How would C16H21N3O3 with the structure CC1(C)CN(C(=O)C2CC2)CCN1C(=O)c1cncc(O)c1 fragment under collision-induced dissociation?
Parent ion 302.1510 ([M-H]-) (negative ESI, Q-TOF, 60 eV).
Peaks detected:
{"peaks": [[67.0177,3,"C4H3O-"],[93.0224,65,"C5H3NO-"],[94.0302,100,"C5H4NO-"],[119.0252,12,"C6H3N2O-"],[132.0319,3,"C7H4N2O-"],[133.0402,10,"C7H5N2O-"],[138.0922,6,"C8H12NO-"],[148.0264,7,"C7H4N2O2-"],[149.0360,52,"C7H5N2O2-"],[161.0361,25,"C8H5N2O2-"],[163.0516,31,"C8H7N2O2-"],[189.0663,5,"C10H9N2O2-"]]}
